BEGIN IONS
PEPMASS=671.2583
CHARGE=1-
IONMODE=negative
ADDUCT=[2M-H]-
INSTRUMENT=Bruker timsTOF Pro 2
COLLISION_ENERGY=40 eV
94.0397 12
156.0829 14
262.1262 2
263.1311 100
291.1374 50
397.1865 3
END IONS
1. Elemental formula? C17H16N6O2
2. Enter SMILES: c1cncc(N2CCc3c(cccc3-n3nnc(C(=O)O)c3C)C2)n1
